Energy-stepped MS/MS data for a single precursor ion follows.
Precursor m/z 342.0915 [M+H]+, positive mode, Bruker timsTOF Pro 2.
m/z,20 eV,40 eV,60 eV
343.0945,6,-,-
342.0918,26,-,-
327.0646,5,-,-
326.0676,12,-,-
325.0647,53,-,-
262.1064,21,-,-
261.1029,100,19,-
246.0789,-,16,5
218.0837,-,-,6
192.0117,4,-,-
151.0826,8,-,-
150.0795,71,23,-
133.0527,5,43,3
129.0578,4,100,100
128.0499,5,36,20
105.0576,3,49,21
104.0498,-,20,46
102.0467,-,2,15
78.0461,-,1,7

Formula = C17H15N3O3S
Smiles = CN(c1ccccc1C(N)=O)S(=O)(=O)c1cccc2ncccc12
Name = 2-(N-methylquinoline-5-sulfonamido)benzamide
